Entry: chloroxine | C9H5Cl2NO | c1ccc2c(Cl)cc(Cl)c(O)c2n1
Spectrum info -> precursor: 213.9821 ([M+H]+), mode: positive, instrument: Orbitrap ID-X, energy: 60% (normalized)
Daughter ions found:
strong (>30%): 122.9994 150.0104 [C8H5ClN+] 151.0181 [C8H6ClN+] 179.0131 [C9H6ClNO+]
medium (5-30%): 115.0415 [C8H5N+] 164.9975 213.9820 [C9H6Cl2NO+]
